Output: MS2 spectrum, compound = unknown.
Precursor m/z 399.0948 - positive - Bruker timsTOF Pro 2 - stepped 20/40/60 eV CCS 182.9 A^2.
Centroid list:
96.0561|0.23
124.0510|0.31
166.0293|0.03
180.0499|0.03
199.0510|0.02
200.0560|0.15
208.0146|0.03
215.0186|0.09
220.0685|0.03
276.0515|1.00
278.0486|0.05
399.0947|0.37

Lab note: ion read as [M+H]+, so M = 399.0948 - 1.0073 = 398.0875 Da.
Taking C16H14ClF3N6O from the 222 candidates at 10 ppm (+1.4 ppm error, RDBE 11).
My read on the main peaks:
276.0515 C11H10ClF3N3+, loss of C5H5N3O
200.0560 C9H6N5O+, loss of C7H9ClF3N
124.0510 C5H6N3O+, loss of C11H9ClF3N3
96.0561 C4H6N3+, loss of C12H9ClF3N3O
Cleavage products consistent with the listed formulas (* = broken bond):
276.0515 *Nc1cc(C)nn1-c1cc(C(F)(F)F)ccc1Cl
124.0510 *C(=O)CCc1nnc[nH]1
96.0561 *CCc1nnc[nH]1
What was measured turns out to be Cc1cc(NC(=O)CCc2nnc[nH]2)n(-c2cc(C(F)(F)F)ccc2Cl)n1, i.e. C16H14ClF3N6O.
